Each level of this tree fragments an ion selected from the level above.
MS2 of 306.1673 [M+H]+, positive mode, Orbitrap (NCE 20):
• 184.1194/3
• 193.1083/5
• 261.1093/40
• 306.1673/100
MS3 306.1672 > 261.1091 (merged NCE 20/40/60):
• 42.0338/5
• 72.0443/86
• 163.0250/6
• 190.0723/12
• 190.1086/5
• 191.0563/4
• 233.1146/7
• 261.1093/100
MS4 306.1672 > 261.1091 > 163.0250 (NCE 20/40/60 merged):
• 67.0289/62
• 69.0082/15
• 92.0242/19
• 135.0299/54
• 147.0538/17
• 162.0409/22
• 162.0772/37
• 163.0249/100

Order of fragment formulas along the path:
C13H20N7O2+ -(C2H7N)-> C11H13N6O2+
Assigned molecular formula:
C13H19N7O2
SMILES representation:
CN(C)c1nc(Oc2ccc(OCC)nn2)nc(N(C)C)n1
